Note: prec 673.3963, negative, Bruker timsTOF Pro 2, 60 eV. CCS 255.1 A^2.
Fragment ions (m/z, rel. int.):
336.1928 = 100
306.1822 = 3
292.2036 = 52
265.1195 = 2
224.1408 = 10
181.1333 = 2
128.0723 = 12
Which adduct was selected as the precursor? [2M-H]-. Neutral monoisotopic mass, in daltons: 337.2002. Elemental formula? C17H27N3O4. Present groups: carboxylic acid, amide, urea, piperidine, pyrrolidine. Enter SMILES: CC1(C(=O)O)CCN(C(=O)C2CCCN(C(=O)N3CCCC3)C2)C1.
